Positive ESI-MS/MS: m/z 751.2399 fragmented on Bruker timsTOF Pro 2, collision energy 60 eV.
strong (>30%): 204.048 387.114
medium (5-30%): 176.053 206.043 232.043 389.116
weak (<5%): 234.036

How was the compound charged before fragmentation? [2M+Na]+
From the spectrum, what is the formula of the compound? C21H20N2O2S
Top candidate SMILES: Cc1ccc(-c2csc(=O)n2CC(=O)N2CCCc3ccccc32)cc1
